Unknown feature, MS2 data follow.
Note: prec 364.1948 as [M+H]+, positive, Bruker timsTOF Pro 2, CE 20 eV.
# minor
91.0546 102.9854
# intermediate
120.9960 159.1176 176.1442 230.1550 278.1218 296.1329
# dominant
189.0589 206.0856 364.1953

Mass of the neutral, [M+H]+ basis: 364.1948 - 1.0073 = 363.1875 Da
Searched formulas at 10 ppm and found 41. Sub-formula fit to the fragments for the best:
C20H27ClFN3 -0.6 ppm, 91%
C20H29NO3S +2.0 ppm, 100%
C21H22FN5 +4.4 ppm, 83%
Checked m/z 102.9854 again - fits C3H3O2S+ under C20H29NO3S, nothing fits under C20H27ClFN3.
Note: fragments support C20H29NO3S best. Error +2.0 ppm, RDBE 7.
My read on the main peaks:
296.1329 C15H22NO3S+, loss of C5H8
278.1218 C15H20NO2S+, loss of C5H10O
230.1550 C15H20NO+, loss of C5H10O2S
206.0856 C8H16NO3S+, loss of C12H14
189.0589 C8H13O3S+, loss of C12H17N
176.1442 C12H18N+, loss of C8H12O3S
159.1176 C12H15+, loss of C8H15NO3S
120.9960 C3H5O3S+, loss of C17H25N
91.0546 C7H7+, loss of C13H23NO3S; benzyl/tropylium
For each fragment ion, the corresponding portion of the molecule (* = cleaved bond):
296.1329 *S(=O)(=O)CCC(=O)NC1CCC(c2ccccc2)CC1
230.1550 *CCC(=O)NC1CCC(c2ccccc2)CC1
206.0856 *NC(=O)CCS(=O)(=O)C1CCCC1
189.0589 *C(=O)CCS(=O)(=O)C1CCCC1
The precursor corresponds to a C20H29NO3S species with structure C1CCCC1S(=O)(=O)CCC(=O)NC1CCC(c2ccccc2)CC1.
